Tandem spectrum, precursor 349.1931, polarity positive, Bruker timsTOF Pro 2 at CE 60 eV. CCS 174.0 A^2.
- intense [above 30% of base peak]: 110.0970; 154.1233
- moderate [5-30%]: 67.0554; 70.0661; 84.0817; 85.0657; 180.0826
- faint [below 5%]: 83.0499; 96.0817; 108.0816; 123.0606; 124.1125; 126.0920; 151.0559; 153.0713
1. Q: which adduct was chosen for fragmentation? [M+H]+
2. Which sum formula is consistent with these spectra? C19H25FN2O3
3. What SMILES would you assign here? O=C(C1CCCN1C1CCOCC1)N1CCOc2cccc(F)c2C1
